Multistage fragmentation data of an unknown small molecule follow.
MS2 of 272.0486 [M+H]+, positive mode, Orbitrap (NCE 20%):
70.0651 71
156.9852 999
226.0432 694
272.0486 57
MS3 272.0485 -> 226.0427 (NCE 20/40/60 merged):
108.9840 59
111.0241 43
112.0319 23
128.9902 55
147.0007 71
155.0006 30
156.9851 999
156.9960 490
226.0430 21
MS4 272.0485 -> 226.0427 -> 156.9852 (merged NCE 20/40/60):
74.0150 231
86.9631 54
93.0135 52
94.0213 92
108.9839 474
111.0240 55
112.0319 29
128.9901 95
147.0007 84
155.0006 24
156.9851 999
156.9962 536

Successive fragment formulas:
C12H12ClFNO3+ -(CH2O2)-> C11H10ClFNO+ -(C4H7N)-> C7H3ClFO+
FORMULA: C12H11ClFNO3
SMILES: O=C(O)C1CCCN1C(=O)c1cccc(F)c1Cl
